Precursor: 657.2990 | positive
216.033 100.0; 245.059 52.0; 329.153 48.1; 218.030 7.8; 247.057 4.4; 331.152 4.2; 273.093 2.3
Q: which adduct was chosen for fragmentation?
[2M+H]+
Anyone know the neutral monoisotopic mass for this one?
328.1457
Provide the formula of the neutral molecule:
C15H24N2O4S
What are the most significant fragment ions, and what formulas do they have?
245.059 C9H13N2O4S+, 216.033 C8H10NO4S+
Give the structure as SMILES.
Cc1oc(S(=O)(=O)N(C)C)cc1C(=O)N1CC(C)(C)C1(C)C
Common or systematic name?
N,N,5-trimethyl-4-(2,2,3,3-tetramethylazetidine-1-carbonyl)furan-2-sulfonamide
Instrument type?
Bruker timsTOF Pro 2
CE:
40 eV
CCS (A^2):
249.2
